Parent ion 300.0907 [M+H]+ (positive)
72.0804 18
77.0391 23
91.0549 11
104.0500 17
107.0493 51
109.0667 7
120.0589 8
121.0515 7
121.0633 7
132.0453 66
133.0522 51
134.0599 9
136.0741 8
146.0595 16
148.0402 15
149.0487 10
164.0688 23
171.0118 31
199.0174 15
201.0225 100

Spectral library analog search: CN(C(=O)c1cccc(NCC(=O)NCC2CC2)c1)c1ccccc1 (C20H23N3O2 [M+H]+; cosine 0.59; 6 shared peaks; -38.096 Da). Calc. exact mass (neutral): 299.0827. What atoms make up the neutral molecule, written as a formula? C13H17NO5S. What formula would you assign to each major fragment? 201.0225 C8H9O4S+; 171.0118 C7H7O3S+; 107.0493 C7H7O+. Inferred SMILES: C=CC(C)NS(=O)(=O)c1ccc(OC)c(CC(=O)O)c1. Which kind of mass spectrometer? Bruker timsTOF Pro 2. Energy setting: 40 eV. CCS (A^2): 171.6.
